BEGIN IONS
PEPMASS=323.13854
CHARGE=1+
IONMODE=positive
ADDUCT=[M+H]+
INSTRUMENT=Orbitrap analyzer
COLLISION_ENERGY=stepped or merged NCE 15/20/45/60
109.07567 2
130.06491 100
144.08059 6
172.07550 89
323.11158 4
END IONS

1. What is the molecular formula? C19H18N2O3
2. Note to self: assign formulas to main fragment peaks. 172.07550 C11H10NO+, 144.08059 C10H10N+, 130.06491 C9H8N+
3. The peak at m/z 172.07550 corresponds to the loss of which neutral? C8H9NO2
4. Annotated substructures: ester, amide, methoxy, benzene ring, indole
5. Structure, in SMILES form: COC(=O)c1cccc(NC(=O)CCc2cccc3[nH]ccc23)c1
6. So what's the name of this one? METHYL 3-[3-(1H-INDOL-4-YL)PROPANAMIDO]BENZOATE
